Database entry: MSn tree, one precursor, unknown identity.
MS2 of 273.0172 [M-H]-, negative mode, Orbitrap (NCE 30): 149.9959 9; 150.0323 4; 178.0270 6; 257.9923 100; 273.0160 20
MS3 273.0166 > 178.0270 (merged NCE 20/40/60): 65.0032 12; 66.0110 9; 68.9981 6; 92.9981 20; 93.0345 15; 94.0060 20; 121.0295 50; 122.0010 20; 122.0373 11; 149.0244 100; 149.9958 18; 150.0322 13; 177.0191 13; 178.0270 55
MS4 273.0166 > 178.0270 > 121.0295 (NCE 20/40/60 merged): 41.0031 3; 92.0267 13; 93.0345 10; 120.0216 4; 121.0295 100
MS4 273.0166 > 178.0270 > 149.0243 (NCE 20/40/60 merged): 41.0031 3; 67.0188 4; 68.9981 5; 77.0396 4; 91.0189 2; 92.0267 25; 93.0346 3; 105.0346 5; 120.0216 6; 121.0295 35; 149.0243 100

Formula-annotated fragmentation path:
C11H10ClO6- -(C2H4ClO2)-> C9H6O4- -(C2HO2)-> C7H5O2-
C11H10ClO6- -(C2H4ClO2)-> C9H6O4- -(CHO)-> C8H5O3-
{"formula": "C11H11ClO6", "smiles": "COc1c(O)c(Cl)c2c(c1O)C(=O)OC(C)C2O"}
